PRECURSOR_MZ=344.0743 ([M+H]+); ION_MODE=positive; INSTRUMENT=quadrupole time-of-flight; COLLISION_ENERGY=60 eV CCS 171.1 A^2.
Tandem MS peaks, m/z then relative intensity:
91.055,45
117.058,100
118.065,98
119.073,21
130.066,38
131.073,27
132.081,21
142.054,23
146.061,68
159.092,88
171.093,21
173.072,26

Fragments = 159.092 C10H11N2+, 91.055 C7H7+
Formula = C13H17N3O4S2
Groups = sulfonamide, benzene ring, imidazole
Smiles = Cc1cccc(-n2ccnc2S(=O)(=O)CCCS(N)(=O)=O)c1
Name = 3-{[1-(3-methylphenyl)-1H-imidazol-2-yl]sulfonyl}propane-1-sulfonamide
